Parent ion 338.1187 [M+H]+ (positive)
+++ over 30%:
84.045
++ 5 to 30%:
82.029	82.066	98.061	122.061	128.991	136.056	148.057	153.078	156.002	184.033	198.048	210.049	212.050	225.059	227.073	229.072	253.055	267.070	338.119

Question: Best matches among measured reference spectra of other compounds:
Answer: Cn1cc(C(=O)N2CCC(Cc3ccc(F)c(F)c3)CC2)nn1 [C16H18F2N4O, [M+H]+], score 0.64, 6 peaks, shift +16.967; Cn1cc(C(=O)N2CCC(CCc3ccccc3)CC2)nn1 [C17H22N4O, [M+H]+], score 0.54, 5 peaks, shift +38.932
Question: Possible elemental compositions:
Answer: C11H18F2N5O3P (-0.3 ppm), C15H17ClFN5O (+2.5 ppm), C9H19ClF3N5O3 (-4.2 ppm); 66 CHNOPSFCl formulas within 10 ppm
Question: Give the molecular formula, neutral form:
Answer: C15H17ClFN5O
Question: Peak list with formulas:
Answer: 253.055 C12H11ClFN2O+; 225.059 C11H11ClFN2+; 184.033 C9H8ClFN+; 156.002 C7H4ClFN+; 128.991 C6H3ClF+; 98.061 C5H8NO+; 84.045 C4H6NO+; 82.029 C4H4NO+
Question: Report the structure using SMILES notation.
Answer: Clc1ccc(N2CCN(C(=O)c3cn(C)nn3)C(C)C2)cc1F
Question: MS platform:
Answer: Bruker timsTOF Pro 2
Question: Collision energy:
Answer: stepped 20/40/60 eV
Question: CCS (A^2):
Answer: 178.0
